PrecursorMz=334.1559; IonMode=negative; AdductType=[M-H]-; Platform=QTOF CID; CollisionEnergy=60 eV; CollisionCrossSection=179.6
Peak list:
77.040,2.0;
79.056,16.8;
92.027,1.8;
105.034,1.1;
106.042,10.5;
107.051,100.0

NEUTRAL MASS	335.1634
PRECURSOR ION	C20H20N3O2-
FRAGMENTS	107.051 C7H7O-; 79.056 C6H7-
FORMULA	C20H21N3O2
RDBE	12
GROUPS	amide, phenol, benzene ring, pyrazole
SMILES	Cc1cc(C)n(-c2ccccc2CNC(=O)Cc2cccc(O)c2)n1
